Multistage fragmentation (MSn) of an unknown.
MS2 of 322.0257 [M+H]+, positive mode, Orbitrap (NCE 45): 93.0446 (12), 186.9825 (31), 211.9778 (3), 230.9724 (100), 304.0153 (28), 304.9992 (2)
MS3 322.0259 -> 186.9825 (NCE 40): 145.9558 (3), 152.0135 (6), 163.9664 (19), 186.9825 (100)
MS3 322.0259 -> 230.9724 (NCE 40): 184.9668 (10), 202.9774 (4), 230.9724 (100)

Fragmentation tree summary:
C13H10Cl2N5O+ -(C6H5N3O)-> C7H5Cl2N2+
1. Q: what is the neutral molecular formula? C13H9Cl2N5O
2. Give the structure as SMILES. O=C(NNc1ccccn1)c1cn2cc(Cl)cc(Cl)c2n1
3. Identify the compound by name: 6,8-dichloro-N'-(2-pyridinyl)imidazo[1,2-a]pyridine-2-carbohydrazide
